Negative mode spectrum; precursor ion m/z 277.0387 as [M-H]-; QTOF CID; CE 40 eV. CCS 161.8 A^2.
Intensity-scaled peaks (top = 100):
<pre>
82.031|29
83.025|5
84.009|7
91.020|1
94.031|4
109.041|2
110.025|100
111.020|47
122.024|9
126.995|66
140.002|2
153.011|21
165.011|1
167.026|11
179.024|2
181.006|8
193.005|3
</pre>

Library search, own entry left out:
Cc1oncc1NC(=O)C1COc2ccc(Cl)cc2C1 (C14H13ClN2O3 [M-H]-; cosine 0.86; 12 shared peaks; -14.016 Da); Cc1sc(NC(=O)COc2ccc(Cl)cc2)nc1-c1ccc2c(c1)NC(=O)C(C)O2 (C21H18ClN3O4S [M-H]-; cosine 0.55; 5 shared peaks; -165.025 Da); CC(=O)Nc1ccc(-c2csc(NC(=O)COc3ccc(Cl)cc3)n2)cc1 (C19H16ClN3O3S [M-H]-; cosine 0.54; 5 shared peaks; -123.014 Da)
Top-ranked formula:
C13H11ClN2O3
Major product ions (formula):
126.995 C6H4ClO-; 111.020 C4H3N2O2-; 110.025 C5H4NO2-
Elucidated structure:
O=C(Nc1cnoc1)C1COc2ccc(Cl)cc2C1
Chemical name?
6-chloro-N-(1,2-oxazol-4-yl)-3,4-dihydro-2H-1-benzopyran-3-carboxamide
